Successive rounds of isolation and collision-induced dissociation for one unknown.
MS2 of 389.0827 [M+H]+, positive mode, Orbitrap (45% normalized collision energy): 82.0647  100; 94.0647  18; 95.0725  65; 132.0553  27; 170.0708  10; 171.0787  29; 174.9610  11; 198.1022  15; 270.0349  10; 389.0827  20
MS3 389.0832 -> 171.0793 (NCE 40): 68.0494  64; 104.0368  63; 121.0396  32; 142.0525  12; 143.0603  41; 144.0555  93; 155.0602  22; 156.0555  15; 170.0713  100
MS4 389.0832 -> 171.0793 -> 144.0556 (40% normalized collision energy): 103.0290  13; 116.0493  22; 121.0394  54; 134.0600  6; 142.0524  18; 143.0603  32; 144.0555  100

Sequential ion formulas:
C18H18ClN4O2S+ -(C8H9ClNO2S)-> C10H9N3+ -(C2H3)-> C8H6N3+
{"formula": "C18H17ClN4O2S", "smiles": "N#Cc1ccc(N2CC3CCN(S(=O)(=O)c4ccccc4Cl)C3C2)nc1"}
